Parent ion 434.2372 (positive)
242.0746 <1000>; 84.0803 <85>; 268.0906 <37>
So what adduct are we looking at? [M+H]+
Anyone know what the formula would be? C25H31N5S
Annotate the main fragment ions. 268.0906 C15H14N3S+, 242.0746 C13H12N3S+, 84.0803 C5H10N+
Detected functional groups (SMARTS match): tertiary amine, aniline nitrogen, benzene ring, pyridine, piperazine
Give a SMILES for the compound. Cc1cccc(CCNC(=S)Nc2ccc3nc(N4CCN(C)CC4)cc(C)c3c2)c1
Putative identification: 3-[4-METHYL-2-(4-METHYLPIPERAZIN-1-YL)QUINOLIN-6-YL]-1-[2-(3-METHYLPHENYL)ETHYL]THIOUREA
Instrument: Orbitrap ID-X
CE: NCE 60
